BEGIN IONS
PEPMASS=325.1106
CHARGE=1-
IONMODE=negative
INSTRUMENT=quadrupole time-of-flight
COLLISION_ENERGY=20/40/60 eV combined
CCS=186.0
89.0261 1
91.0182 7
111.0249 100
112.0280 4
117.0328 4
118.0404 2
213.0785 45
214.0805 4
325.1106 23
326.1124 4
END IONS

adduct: [M-H]-
neutral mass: 326.1179
precursor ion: C17H14FN4O2-
fragments: 213.0785 C11H9N4O-, 111.0249 C6H4FO-, 91.0182 C6H3O-
formula: C17H15FN4O2
rdbe: 12
groups: amide; benzene ring; pyrrolidine; aryl fluoride
smiles: O=C(c1cccc2nn[nH]c12)N1CCC(Oc2cccc(F)c2)C1
